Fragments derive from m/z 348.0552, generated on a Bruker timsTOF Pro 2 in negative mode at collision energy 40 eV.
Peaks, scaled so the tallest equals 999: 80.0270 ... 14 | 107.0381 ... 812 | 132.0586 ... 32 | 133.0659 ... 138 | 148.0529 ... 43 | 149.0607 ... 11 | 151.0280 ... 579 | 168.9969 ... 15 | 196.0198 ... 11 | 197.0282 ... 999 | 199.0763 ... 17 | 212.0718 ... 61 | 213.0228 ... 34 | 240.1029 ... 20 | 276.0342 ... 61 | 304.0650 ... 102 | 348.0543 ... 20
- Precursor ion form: [M-H]-
- What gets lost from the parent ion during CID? CO2 (carbon dioxide) to 304.0650
- Neutral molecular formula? C16H15NO6S
- Which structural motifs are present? carboxylic acid; phenol; aniline nitrogen; sulfonamide; benzene ring
- So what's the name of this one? 4-(3,4-dihydro-2H-1-benzopyran-6-sulfonamido)-2-hydroxybenzoic acid
- 2D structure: S(=O)(=O)(Nc1ccc(C(=O)O)c(O)c1)c1ccc2c(c1)CCCO2
